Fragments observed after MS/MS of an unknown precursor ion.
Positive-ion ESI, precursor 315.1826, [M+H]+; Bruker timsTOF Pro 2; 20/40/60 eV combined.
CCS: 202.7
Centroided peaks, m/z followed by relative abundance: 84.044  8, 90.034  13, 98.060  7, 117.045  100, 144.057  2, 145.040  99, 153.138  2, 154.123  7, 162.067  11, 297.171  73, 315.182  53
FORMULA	C17H22N4O2
SMILES	N1C(=O)CCC(NC(=O)c2cc3cccn3cn2)C1C(C)(C)C
NAME	rac-N-[(2R,3S)-2-tert-butyl-6-oxopiperidin-3-yl]pyrrolo[1,2-c]pyrimidine-3-carboxamide
